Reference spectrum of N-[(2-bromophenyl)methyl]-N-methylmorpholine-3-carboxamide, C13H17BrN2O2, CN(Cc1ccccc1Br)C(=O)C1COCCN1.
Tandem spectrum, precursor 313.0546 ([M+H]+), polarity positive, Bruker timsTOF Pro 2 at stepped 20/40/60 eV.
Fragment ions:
86.0607	100
200.0072	71
168.9651	69
313.0553	9
90.0469	7
89.0392	4
